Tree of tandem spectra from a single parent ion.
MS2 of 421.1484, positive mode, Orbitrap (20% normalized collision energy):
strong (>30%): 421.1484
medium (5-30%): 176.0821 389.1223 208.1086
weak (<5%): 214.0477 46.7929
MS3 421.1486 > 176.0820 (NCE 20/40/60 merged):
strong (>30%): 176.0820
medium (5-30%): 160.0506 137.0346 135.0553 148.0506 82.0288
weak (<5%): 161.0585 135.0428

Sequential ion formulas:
C20H20F3N4O3+ -(C11H10F3NO2)-> C9H10N3O+
Q: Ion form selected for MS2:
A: [M+H]+
Q: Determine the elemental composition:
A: C20H19F3N4O3
Q: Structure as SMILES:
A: COCCN(C)c1ccc(NC(=O)c2nc(-c3ccccc3)oc2C(F)(F)F)cn1
Q: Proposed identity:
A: DGAT1-IN-3
